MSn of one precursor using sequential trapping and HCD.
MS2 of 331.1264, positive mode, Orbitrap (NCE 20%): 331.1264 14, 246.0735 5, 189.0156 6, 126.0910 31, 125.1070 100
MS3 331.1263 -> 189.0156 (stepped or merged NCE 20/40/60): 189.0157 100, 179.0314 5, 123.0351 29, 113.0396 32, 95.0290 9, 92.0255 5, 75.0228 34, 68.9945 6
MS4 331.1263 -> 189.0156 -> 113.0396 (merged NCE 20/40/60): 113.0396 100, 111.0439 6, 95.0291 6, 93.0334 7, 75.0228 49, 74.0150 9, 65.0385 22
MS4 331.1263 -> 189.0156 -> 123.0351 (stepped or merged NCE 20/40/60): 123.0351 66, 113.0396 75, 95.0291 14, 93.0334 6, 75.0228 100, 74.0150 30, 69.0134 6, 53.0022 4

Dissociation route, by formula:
C15H18F3N2O3+ -(C7H14N2O)-> C8H4F3O2+
Which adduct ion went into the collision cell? [M+H]+
What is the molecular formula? C15H17F3N2O3
2D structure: CC(CN1CCCC1=O)NC(=O)c1ccc(OC(F)(F)F)cc1
